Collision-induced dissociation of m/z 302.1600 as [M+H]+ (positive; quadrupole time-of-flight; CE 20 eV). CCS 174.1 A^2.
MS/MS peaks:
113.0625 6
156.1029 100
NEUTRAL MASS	301.1539
CANDIDATE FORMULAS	C10H20ClN9 (-1.0 ppm), C15H19N5O2 (-3.8 ppm), C14H24ClN3O2 (-9.9 ppm); 23 CHNOPSFCl formulas within 10 ppm
FORMULA	C15H19N5O2
PRECURSOR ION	C15H20N5O2+
SMILES	n1nnc(CN2CCC(C(=O)OC)CC2)n1-c1ccccc1
